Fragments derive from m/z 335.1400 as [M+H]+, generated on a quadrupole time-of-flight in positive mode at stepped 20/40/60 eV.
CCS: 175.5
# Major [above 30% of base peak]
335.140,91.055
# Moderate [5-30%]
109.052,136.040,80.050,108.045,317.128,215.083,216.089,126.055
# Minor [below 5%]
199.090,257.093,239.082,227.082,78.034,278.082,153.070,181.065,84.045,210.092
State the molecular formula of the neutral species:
C20H18N2O3
Best-matching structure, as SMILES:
Cn1ccc(C(=O)Nc2cc(Cc3ccccc3)ccc2O)cc1=O
